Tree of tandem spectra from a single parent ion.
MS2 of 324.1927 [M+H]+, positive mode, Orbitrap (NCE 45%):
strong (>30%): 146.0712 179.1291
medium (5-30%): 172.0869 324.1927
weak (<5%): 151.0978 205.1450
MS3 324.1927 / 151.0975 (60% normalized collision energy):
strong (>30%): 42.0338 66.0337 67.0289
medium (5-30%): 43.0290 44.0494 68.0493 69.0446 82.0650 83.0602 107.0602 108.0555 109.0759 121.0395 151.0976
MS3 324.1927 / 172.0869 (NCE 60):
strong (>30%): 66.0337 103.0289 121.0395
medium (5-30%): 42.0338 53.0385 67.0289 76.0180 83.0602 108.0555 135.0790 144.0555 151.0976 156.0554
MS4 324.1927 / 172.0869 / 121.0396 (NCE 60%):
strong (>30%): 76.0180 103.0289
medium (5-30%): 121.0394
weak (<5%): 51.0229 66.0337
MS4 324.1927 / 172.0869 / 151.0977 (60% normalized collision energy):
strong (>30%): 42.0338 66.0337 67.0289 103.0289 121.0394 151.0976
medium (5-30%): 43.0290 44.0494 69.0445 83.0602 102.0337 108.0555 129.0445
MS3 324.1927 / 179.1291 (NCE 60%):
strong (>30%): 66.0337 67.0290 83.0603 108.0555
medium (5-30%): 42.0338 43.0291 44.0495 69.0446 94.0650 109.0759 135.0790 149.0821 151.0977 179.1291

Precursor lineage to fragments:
C17H22N7+, minus C10H11N3 gives C7H11N4+
C17H22N7+, minus C7H12N4 gives C10H10N3+
C17H22N7+, minus C8H7N3 gives C9H15N4+
{"formula": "C17H21N7", "smiles": "c1(C)cc(NCC)nc(N2CCN(c3cc(C#N)ccn3)CC2)n1"}
